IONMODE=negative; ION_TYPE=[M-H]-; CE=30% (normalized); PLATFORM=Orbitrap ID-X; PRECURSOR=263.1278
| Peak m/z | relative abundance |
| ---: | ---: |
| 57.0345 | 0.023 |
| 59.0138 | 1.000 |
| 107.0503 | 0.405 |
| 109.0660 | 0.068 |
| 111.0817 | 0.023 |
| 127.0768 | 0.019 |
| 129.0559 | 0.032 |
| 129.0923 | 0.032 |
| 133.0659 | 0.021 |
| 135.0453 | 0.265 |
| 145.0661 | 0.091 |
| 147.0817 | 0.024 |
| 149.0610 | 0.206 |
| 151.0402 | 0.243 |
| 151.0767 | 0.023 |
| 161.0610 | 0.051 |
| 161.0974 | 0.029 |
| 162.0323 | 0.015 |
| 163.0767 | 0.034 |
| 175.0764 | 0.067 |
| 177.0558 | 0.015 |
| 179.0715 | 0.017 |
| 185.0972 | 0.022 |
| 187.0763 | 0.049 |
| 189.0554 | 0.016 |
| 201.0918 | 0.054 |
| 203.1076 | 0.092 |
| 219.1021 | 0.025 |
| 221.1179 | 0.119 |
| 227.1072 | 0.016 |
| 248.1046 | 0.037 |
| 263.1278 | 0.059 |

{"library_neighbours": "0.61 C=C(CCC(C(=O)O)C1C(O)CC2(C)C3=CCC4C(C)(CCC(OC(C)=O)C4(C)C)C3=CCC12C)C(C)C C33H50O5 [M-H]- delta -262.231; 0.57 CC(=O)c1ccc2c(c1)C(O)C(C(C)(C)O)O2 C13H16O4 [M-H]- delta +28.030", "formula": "C15H20O4", "class": "Lipids and lipid-like molecules > Prenol lipids > Sesquiterpenoids", "np_class": "Terpenoids > Meroterpenoids", "groups": "ketone; phenol; alcohol; benzene ring", "smiles": "Cc1ccc(C(C)(O)C(=O)C=CC(C)(C)O)c(O)c1", "name": "Ligustiphenol"}
